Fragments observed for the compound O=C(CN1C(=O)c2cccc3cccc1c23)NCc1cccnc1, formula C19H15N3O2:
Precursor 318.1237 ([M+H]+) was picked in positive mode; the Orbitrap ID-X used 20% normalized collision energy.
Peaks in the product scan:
92.049 [3] 109.076 [3] 182.060 [100] 210.055 [36] 273.103 [6] 318.124 [95]
